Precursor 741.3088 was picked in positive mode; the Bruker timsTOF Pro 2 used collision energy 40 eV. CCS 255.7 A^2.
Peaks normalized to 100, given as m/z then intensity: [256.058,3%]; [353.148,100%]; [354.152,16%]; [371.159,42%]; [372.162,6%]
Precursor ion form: [2M+H]+. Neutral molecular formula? C18H21F3N2O3. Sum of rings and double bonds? 8. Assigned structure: C(=O)(c1cc(N2CCCC2=O)cc(C(F)(F)F)c1)N1CCC(C)(O)CC1.
